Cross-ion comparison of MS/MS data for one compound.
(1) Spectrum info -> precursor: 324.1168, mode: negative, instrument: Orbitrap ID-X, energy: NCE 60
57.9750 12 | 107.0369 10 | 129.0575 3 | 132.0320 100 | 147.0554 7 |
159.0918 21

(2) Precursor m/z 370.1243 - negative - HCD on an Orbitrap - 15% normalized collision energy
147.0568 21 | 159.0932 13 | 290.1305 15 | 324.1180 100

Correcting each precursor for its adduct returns 325.1241 from 324.1168 as [M-H]-, 325.1261 from 370.1243 as [M+HCOO]-.
Which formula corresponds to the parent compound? C18H19N3OS. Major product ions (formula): from the [M+HCOO]- precursor, 324.1180 C18H18N3OS-, 159.0932 C10H11N2-. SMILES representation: C(CNC(=S)Nc1ccc(OC)cc1)c1c[nH]c2ccccc12.
